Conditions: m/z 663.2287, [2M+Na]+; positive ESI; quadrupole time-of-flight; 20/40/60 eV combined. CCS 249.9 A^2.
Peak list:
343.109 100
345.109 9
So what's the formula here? C16H20N2O3S
